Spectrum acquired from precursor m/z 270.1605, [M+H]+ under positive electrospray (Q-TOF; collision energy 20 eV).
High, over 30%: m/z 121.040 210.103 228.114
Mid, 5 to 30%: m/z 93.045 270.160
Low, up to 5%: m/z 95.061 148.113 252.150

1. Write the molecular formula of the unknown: C16H19N3O
2. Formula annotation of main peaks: 228.114 C13H14N3O+; 210.103 C13H12N3+; 148.113 C10H14N+; 121.040 C6H5N2O+; 93.045 C5H5N2+
3. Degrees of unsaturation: 9
4. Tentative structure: Cc1cnc(C(=O)N(c2ccccc2C)C(C)C)cn1
5. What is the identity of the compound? 5-methyl-N-(2-methylphenyl)-N-(propan-2-yl)pyrazine-2-carboxamide
